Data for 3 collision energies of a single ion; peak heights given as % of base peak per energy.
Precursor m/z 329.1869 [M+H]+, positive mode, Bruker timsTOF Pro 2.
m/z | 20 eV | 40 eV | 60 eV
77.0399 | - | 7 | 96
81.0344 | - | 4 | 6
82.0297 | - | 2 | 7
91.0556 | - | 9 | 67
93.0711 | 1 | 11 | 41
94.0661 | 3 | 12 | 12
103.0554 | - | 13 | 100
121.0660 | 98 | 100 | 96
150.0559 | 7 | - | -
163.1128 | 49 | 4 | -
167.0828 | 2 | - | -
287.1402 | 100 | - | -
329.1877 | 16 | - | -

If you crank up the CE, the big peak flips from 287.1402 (C16H19N2O3+) to 103.0554 (C8H7+).
Give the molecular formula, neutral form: C19H24N2O3. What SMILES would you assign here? Cc1cc(C2(C(=O)NCCc3ccc(OC(C)C)cc3)CC2)on1.
